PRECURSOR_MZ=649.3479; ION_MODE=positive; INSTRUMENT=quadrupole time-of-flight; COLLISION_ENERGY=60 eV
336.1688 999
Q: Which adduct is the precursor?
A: [2M+Na]+
Q: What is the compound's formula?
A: C18H23N3O2
Q: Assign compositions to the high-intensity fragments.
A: 336.1688 C18H23N3NaO2+
